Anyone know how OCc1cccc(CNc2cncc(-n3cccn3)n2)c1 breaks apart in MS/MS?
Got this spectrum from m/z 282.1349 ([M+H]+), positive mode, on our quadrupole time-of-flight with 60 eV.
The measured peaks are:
[77.039, 100]
[91.055, 77]
[103.055, 32]
[115.055, 44]
[121.065, 36]
[128.056, 12]
[129.058, 13]
[130.065, 14]
[142.066, 17]
[143.072, 14]
[169.076, 12]
